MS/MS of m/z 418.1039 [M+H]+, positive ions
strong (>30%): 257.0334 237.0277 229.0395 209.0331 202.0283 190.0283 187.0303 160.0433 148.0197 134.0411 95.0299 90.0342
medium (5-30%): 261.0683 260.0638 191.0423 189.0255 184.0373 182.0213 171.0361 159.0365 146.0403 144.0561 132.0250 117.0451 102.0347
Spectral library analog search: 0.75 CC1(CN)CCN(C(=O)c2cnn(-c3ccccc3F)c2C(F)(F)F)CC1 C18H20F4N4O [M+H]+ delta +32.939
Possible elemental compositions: C18H11F4N7O (+1.2 ppm), C13H25FN3O5PS2 (+2.1 ppm), C14H17ClF5N5O2 (-5.9 ppm), C26H15N3OS (+7.3 ppm), C9H23Cl2F2N7O3S (+9.1 ppm); 216 CHNOPSFCl formulas within 10 ppm
Determine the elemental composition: C18H11F4N7O
Product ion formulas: 257.0334 C11H5F4N2O+; 237.0277 C11H4F3N2O+; 189.0255 C10H3F2N2+; 187.0303 C10H4FN2O+; 146.0403 C9H5FN+; 90.0342 C6H4N+
Please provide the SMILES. O=C(Nc1cccc(-c2nnn[nH]2)c1)c1cnn(-c2ccc(F)cc2)c1C(F)(F)F
Instrument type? Bruker timsTOF Pro 2
Which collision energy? 60 eV
Collision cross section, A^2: 202.2
